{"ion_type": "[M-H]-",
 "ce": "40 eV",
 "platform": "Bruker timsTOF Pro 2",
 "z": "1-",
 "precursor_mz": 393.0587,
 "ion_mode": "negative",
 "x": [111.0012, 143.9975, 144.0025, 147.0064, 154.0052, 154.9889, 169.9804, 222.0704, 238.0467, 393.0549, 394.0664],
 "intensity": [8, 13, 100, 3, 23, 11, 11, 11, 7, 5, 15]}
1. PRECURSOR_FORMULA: C19H16Cl2FN2O2-
2. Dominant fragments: 154.0052 C7H5ClNO-; 144.0025 C6H4ClFN-; 111.0012 C6H4Cl-
3. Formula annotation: C19H17Cl2FN2O2
4. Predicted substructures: amide, benzene ring, piperidine, aryl fluoride, aryl chloride
5. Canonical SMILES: O=C(Nc1ccc(F)c(Cl)c1)C1CCN(C(=O)c2ccc(Cl)cc2)CC1
